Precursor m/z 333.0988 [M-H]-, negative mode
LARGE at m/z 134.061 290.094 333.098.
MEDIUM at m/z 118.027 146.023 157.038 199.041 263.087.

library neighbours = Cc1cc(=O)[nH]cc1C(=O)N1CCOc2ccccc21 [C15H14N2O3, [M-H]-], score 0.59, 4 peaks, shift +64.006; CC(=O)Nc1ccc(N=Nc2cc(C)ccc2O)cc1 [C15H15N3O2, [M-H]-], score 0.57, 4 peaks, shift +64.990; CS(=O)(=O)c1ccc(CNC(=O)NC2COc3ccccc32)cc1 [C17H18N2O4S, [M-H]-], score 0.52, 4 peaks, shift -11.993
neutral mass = 334.1066
candidate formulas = C18H14N4O3 (-1.5 ppm), C10H16ClFN8O2 (-2.4 ppm), C13H17F3N4OS (-4.3 ppm), C12H20Cl2N6O (-4.5 ppm), C9H23ClN4O5S (-5.1 ppm); 83 CHNOPSFCl formulas within 10 ppm
formula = C18H14N4O3
groups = benzene ring
smiles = Cc1cccc(-c2nnc(COc3cccc(-c4nnco4)c3)o2)c1
name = 2-(3-methylphenyl)-5-{[3-(1,3,4-oxadiazol-2-yl)phenoxy]methyl}-1,3,4-oxadiazole
instrument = Bruker timsTOF Pro 2
collision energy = stepped 20/40/60 eV
ccs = 183.8
